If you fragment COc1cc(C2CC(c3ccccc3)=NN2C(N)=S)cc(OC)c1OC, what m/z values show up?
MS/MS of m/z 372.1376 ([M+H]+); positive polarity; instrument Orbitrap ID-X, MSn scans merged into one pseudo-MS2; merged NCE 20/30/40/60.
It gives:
(51.0230 4);(65.0385 6);(77.0385 5) <C6H5+>;(91.0542 20) <C7H7+>;(95.0491 20);(104.0495 4) <C7H6N+>;(117.0572 4) <C8H7N+>;(118.0651 26) <C8H8N+>;(145.0760 100) <C9H9N2+>;(165.0550 5) <C9H9O3+>;(178.0084 11);(178.0437 5) <C8H8N3S+>;(187.0327 3) <C10H7N2S+>;(204.0592 4) <C10H10N3S+>;(205.0196 4) <C10H7NO2S+>;(211.0426 7);(238.0535 25) <C11H12NO3S+>;(296.1285 9) <C18H18NO3+>;(355.1111 23) <C19H19N2O3S+>;(372.1376 4) <C19H22N3O3S+>
